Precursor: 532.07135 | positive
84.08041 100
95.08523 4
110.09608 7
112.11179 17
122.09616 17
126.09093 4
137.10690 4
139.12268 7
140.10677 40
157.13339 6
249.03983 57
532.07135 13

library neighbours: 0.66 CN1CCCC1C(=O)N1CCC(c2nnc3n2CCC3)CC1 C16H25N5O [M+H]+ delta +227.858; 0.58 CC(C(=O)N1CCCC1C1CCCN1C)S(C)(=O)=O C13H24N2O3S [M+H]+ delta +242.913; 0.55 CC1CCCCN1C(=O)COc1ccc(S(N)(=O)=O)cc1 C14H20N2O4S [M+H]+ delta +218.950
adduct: [M+H]+
formula: C21H21F3IN3O2
fragments: 249.03983 C13H6F3NO+, 140.10677 C8H14NO+, 122.09616 C8H12N+, 112.11179 C7H14N+, 84.08041 C5H10N+
diagnostic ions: 84.08041 = tetrahydropyridinium (piperidine type)
name: Cobimetinib
smiles: O=C(c1ccc(F)c(F)c1Nc1ccc(I)cc1F)N1CC(O)(C2CCCCN2)C1
instrument: Orbitrap ID-X
collision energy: NCE 20
